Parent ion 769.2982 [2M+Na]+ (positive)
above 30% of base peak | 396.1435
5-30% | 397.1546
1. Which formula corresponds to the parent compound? C21H19N5O2
2. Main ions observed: 396.1435 C21H19N5NaO2+
3. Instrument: Bruker timsTOF Pro 2
4. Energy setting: 40 eV
5. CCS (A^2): 264.0
